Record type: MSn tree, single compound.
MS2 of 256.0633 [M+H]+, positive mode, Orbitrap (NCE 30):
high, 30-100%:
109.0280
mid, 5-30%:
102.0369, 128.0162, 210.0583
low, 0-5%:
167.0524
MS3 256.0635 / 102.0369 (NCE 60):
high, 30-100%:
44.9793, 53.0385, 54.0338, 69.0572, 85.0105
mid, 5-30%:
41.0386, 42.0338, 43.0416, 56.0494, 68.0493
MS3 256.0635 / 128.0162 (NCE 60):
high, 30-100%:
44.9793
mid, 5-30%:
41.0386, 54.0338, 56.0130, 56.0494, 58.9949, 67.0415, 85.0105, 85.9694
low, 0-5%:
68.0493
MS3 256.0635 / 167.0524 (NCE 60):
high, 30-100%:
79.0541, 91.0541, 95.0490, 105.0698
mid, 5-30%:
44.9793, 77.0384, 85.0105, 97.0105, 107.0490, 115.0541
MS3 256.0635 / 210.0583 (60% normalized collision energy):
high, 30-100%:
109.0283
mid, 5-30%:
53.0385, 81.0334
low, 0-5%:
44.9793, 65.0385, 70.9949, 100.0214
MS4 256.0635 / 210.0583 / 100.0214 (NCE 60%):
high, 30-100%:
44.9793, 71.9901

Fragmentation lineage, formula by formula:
C11H14NO4S+, minus C7H6O4 gives C4H8NS+
C11H14NO4S+, minus C6H8O3 gives C5H6NOS+
C11H14NO4S+, minus CH2O2 gives C10H12NO2S+, minus C6H6O2 gives C4H6NS+
{"formula": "C11H13NO4S", "smiles": "Cc1ccoc1C(=O)NC1(C(=O)O)CCSC1"}
